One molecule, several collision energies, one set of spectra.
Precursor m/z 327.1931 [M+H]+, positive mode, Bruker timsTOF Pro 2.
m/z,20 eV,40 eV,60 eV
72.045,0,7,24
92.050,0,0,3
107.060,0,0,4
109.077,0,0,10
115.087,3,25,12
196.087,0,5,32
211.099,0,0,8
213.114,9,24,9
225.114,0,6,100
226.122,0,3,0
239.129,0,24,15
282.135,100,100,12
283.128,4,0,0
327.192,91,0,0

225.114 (C13H13N4+) becomes the base peak at high energy, while 282.135 (C15H16N5O+) holds that role at low energy.
Which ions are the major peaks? 282.135 C15H16N5O+, 239.129 C14H15N4+, 225.114 C13H13N4+, 213.114 C12H13N4+, 196.087 C12H10N3+, 115.087 C5H11N2O+, 72.045 C3H6NO+
Formula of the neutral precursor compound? C17H22N6O
Assigned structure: CN(C)C(=O)NCCNc1nc(-c2ccncc2)nc2c1CCC2
